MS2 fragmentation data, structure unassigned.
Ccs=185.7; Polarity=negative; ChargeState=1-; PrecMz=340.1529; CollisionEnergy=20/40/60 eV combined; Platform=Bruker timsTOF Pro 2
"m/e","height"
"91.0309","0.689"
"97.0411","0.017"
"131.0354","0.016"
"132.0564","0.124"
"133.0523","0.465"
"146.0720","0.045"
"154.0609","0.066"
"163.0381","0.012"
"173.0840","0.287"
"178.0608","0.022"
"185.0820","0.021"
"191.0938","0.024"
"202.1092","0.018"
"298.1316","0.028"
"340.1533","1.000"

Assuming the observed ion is [M-H]-, M is 340.1529 + 1.0073 = 341.1602 Da.
Accurate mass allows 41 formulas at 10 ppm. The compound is C16H19N7O2 (+0.5 ppm, 11 rings plus double bonds).
Peak-by-peak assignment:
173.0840 C9H9N4-, loss of C7H9N3O2
154.0609 C6H8N3O2-, loss of C10H10N4
146.0720 C8H8N3-, loss of C8H10N4O2
133.0523 C6H5N4-, loss of C10H13N3O2
132.0564 C7H6N3-, loss of C9H12N4O2
91.0309 C5H3N2-, loss of C11H15N5O2
The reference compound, Cn1c(N2CCC(Nc3ncnn4cccc34)C2)cc(=O)n(C)c1=O, has the formula C16H19N7O2.
